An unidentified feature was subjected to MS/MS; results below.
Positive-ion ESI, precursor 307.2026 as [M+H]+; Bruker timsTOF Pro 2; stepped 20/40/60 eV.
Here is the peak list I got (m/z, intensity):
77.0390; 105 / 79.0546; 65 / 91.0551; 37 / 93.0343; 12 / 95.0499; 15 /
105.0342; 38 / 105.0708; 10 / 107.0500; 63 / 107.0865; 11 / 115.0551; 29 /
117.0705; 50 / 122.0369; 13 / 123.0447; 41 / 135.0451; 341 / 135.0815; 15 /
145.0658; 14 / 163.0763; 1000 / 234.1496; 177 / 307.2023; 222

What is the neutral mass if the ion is [M+H]+? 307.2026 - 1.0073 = 306.1953 Da.
15 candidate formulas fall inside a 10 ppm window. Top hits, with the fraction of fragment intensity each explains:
C10H26N8OS +1.0 ppm, 82%
C17H26N2O3 +3.2 ppm, 100%
C12H27ClN6O +6.0 ppm, 77%
The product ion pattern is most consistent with C17H26N2O3 (mass error +3.2 ppm, RDBE 6).
My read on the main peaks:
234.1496 C14H20NO2+, loss of C3H7NO
163.0763 C10H11O2+, loss of C7H16N2O
135.0451 C8H7O2+, loss of C9H20N2O
117.0705 C9H9+, loss of C8H18N2O3
107.0500 C7H7O+, loss of C10H20N2O2
79.0546 C6H7+, loss of C11H20N2O3
77.0390 C6H5+, loss of C11H22N2O3; phenyl
The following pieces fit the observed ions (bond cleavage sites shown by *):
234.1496 *C(NCc1cccc2c1OCCCO2)C(C)C
163.0763 *Cc1cccc2c1OCCCO2
Result: 2-{[(3,4-dihydro-2H-1,5-benzodioxepin-6-yl)methyl]amino}-N,N,3-trimethylbutanamide | C17H26N2O3 | CC(C)C(NCc1cccc2c1OCCCO2)C(=O)N(C)C
